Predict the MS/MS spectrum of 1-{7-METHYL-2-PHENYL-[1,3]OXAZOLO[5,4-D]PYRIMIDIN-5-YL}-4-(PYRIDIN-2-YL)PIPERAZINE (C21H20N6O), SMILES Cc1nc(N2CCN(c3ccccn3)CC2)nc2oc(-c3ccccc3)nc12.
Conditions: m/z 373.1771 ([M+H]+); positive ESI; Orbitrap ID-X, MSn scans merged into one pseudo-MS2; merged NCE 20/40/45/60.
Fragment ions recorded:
Dominant [over 30%] | 78.0337	121.0757	253.1082	373.1765
Intermediate [5 to 30%] | 51.0228	69.0445	96.0441	122.0711	147.0913
Minor [up to 5%] | 94.0648	95.0601	104.0492	130.0649	150.0659	185.0706	203.0812
